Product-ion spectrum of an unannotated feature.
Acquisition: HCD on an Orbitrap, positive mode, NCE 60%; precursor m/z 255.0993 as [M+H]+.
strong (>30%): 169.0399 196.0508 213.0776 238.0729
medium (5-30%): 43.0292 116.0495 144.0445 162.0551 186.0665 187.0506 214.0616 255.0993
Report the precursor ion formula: C12H11N6O+. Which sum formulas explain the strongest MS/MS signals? 238.0729 C12H8N5O+. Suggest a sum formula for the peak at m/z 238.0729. C12H8N5O+. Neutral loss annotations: H3N (ammonia) to 238.0729. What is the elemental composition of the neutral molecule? C12H10N6O. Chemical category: Organoheterocyclic compounds / Pteridines and derivatives. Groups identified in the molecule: phenol, aniline nitrogen, benzene ring, pyrimidine. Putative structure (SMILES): c1(N)nc(N)nc2ncc(-c3cccc(O)c3)nc12.
